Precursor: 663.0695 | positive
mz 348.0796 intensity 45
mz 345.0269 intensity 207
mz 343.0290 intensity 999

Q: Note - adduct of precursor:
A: [2M+Na]+
Q: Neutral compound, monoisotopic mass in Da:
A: 320.0398
Q: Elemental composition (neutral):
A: C12H14ClFN2O3S
Q: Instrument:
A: Bruker timsTOF Pro 2
Q: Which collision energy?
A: 40 eV
Q: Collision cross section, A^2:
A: 235.6
